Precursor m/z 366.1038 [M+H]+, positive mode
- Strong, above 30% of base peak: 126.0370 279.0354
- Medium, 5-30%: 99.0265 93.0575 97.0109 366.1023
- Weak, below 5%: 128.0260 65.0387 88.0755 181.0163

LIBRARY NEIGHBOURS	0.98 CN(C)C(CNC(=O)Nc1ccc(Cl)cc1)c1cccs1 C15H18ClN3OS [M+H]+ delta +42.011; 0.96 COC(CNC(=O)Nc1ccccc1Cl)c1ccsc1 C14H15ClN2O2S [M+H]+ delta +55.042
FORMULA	C17H20ClN3O2S
FRAGMENTS	279.0354 C13H12ClN2OS+; 126.0370 C6H8NS+; 99.0265 C5H7S+; 97.0109 C5H5S+; 93.0575 C6H7N+
NEUTRAL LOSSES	C4H9NO (morpholine) to 279.0354
SMILES	C1CN(C(CNC(=O)Nc2cccc(Cl)c2)c2cccs2)CCO1
INSTRUMENT	Orbitrap ID-X
COLLISION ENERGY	NCE 20/30/60 merged
